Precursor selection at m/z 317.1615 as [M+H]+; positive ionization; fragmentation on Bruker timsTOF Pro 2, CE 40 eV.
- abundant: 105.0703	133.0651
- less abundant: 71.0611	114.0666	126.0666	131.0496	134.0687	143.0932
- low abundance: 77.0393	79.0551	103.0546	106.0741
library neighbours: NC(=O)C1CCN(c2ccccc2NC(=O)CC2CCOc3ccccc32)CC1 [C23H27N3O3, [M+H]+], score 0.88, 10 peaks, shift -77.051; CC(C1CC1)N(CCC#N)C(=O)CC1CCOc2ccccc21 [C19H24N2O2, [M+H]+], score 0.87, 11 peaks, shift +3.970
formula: C16H20N4O3
precursor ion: C16H21N4O3+
fragments: 133.0651 C9H9O+; 131.0496 C9H7O+; 126.0666 C5H8N3O+; 114.0666 C4H8N3O+; 105.0703 C8H9+
groups: amide; benzene ring
smiles: CN(C)c1noc(CNC(=O)CC2CCOc3ccccc32)n1
name: 2-(3,4-dihydro-2H-1-benzopyran-4-yl)-N-{[3-(dimethylamino)-1,2,4-oxadiazol-5-yl]methyl}acetamide
